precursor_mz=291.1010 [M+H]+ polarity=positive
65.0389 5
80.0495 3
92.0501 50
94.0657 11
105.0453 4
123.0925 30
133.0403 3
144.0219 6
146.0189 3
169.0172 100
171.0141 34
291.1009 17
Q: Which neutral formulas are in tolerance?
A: C9H12F2N6O3 (-0.6 ppm), C14H15ClN4O (+1.0 ppm), C12H19O6P (+6.2 ppm), C10H21F2O3PS (+6.9 ppm), C7H20ClN4O4P (+9.1 ppm); 48 CHNOPSFCl formulas within 10 ppm
Q: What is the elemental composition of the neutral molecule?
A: C14H15ClN4O
Q: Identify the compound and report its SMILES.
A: N(C(=O)N(C)Cc1cccnc1)c1ccnc(C)c1Cl
Q: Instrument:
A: Bruker timsTOF Pro 2
Q: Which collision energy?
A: 20/40/60 eV combined
Q: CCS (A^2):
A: 164.9
